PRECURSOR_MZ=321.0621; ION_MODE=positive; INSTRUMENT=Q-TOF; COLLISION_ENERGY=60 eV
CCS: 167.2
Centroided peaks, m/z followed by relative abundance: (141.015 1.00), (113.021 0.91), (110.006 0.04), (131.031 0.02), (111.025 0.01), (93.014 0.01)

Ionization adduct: [M+H]+. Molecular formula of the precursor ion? C14H11F2N4OS+. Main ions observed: 141.015 C7H3F2O+; 113.021 C6H3F2+. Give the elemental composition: C14H10F2N4OS. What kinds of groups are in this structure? amide; benzene ring; thiophene; aryl fluoride. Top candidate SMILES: Cn1nc(-c2cccs2)nc1NC(=O)c1ccc(F)cc1F.
